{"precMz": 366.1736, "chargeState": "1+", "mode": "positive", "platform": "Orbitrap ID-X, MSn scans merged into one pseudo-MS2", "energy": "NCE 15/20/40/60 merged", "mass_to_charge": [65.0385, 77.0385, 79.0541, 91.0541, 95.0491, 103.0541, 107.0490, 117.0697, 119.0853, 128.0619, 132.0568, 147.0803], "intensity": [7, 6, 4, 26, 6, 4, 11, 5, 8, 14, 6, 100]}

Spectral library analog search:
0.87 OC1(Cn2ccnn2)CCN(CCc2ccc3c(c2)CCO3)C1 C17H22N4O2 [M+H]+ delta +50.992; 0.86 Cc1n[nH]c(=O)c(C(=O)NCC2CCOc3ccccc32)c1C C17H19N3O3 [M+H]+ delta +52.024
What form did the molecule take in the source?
[M+H]+
What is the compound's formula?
C19H27NO4S
Which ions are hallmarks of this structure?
107.0490 = hydroxybenzyl, 91.0541 = benzyl/tropylium, 77.0385 = phenyl
Best-matching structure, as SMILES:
CCOC1CC2(CCN(S(=O)(=O)CCc3ccc4c(c3)CCO4)C2)C1
